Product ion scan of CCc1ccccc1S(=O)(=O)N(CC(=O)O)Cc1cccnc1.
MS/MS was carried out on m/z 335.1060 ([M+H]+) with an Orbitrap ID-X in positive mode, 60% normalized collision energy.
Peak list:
Strong, above 30% of base peak: [121.0764 / 93.0575]
Medium, 5-30%: [119.0608 / 107.0606 / 94.0653 / 92.0497]
Weak, below 5%: [105.0701 / 65.0387]
